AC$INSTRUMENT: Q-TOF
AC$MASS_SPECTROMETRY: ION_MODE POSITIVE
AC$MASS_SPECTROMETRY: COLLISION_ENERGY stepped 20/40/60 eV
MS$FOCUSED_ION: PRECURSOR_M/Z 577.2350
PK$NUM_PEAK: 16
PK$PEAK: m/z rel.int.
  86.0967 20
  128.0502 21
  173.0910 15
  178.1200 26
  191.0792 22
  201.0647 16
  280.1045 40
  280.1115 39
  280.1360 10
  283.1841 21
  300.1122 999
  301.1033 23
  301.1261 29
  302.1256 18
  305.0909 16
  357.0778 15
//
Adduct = [2M+Na]+
Formula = C14H16FN3O2
Fragments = 300.1122 C14H16FN3NaO2+
Smiles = O=C(NCCCF)c1ccc2[nH]c(=O)n(C3CC3)c2c1
Name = 3-cyclopropyl-N-(3-fluoropropyl)-2-oxo-2,3-dihydro-1H-1,3-benzodiazole-5-carboxamide
